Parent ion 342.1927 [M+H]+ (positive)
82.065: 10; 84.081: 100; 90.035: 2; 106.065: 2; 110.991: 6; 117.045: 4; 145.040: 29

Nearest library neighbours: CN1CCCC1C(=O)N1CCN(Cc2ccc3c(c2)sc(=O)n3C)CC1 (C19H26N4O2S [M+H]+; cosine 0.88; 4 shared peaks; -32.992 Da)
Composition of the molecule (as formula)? C18H23N5O2
Elucidated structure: CN1CCCC1C(=O)NCC1CN(C(=O)c2n[nH]c3ccccc23)C1
Instrument: Bruker timsTOF Pro 2
Energy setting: 60 eV
CCS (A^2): 175.8
